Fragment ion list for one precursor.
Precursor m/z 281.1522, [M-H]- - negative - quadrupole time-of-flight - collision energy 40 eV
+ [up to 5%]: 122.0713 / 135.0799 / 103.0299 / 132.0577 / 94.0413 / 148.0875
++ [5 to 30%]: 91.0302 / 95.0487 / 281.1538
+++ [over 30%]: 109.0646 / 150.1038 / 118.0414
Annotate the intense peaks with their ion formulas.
150.1038 C8H12N3-; 118.0414 C6H4N3-; 109.0646 C5H7N3-; 95.0487 C4H5N3-; 91.0302 C5H3N2-
Assign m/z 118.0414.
C6H4N3-
Anyone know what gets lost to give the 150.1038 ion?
C7H5N3
Elemental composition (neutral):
C15H18N6
Index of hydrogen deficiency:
10
Translate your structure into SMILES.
CCc1nnc2n1CC(CNc1ccc(C#N)cn1)CC2
